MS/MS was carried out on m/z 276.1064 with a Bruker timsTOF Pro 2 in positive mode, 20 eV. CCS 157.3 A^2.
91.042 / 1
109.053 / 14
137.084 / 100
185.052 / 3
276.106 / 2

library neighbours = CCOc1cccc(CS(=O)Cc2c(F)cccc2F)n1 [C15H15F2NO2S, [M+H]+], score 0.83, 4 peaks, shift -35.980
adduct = [M+H]+
neutral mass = 275.0980
candidate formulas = C12H18FNO3S (-0.1 ppm), C15H17NO2S (+4.1 ppm), C12H21NO2S2 (-8.2 ppm), C12H13N5O3 (-9.9 ppm); 26 CHNOPSFCl formulas within 10 ppm
formula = C15H17NO2S
precursor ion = C15H18NO2S+
name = 2-ethoxy-6-(phenylmethanesulfinylmethyl)pyridine
smiles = CCOc1cccc(CS(=O)Cc2ccccc2)n1
